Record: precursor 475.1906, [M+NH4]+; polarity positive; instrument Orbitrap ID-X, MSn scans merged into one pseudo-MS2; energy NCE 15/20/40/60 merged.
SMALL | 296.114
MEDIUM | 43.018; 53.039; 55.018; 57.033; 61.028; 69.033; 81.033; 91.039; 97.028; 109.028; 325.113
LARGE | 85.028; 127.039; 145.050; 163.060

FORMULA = C20H27NO11
NP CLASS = Amino acids and Peptides; Amino acid glycosides; Cyanogenic glycosides
SMILES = N#CC(OC1OC(COC2OC(CO)C(O)C(O)C2O)C(O)C(O)C1O)c1ccccc1
NAME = amygdalin
